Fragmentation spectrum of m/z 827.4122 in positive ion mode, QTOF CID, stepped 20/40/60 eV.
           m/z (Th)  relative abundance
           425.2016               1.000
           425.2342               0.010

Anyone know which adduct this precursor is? [2M+Na]+. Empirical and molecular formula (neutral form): C23H28F2N2O2. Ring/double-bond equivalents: 10.
